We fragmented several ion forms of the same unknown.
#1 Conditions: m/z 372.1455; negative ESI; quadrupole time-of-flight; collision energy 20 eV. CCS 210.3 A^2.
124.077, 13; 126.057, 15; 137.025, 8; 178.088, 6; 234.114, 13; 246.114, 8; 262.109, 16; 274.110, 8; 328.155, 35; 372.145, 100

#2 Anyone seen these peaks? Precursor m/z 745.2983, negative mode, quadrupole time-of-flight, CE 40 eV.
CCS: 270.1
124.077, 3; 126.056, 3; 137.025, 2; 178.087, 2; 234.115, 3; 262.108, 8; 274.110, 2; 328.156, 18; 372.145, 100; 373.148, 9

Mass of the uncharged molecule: 373.1528 from 372.1455 as [M-H]-; 373.1528 from 745.2983 as [2M-H]-.
{"formula": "C20H23NO6", "fragments": "from the [2M-H]- precursor, 372.145 C20H22NO6-; 328.156 C19H22NO4-; 234.115 C13H16NO3-; 126.056 C6H8NO2-", "smiles": "CCOc1cccc2c1OCC(C(=O)N(C)Cc1cc(C(=O)O)c(C)o1)C2"}
